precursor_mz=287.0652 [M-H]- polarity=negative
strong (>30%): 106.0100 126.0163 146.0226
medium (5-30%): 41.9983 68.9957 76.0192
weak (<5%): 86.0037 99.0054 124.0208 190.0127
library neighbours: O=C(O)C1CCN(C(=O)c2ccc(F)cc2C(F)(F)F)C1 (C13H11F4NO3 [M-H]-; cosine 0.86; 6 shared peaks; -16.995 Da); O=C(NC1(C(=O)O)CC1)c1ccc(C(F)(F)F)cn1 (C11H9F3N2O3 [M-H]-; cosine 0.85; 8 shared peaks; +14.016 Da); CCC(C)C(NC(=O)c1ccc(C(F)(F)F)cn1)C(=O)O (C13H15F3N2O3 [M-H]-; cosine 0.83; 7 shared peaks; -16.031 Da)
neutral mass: 288.0722
candidate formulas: C12H11F3N2O3 (+1.0 ppm), C7H15ClF2N6S (-3.7 ppm), C9H18ClFN2O3S (+4.9 ppm); 26 CHNOPSFCl formulas within 5 ppm
formula: C12H11F3N2O3
fragments: 146.0226 C6H3F3N-; 126.0163 C6H2F2N-; 106.0100 C6HFN-; 86.0037 C6N-; 76.0192 C5H2N-; 68.9957 CF3-; 41.9983 CNO-
groups: carboxylic acid; amide; pyridine; pyrrolidine; trifluoromethyl
smiles: O=C(O)C1CCN(C(=O)c2ccc(C(F)(F)F)cn2)C1
instrument: Orbitrap ID-X
collision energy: 60% (normalized)
